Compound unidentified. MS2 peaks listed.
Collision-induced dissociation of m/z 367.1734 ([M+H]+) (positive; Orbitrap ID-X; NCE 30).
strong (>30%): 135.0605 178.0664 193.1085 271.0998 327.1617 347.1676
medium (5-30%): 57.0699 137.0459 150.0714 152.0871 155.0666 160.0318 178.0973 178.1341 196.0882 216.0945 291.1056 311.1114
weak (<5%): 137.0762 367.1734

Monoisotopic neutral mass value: 366.1667. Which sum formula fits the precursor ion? C18H22F3N4O+. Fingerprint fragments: 57.0699 = butyl cation. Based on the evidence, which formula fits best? C18H21F3N4O. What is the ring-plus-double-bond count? 9. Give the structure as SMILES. CC(C)Cn1ncc(NC(=O)N2CCc3cc(F)ccc3C2)c1C(F)F.
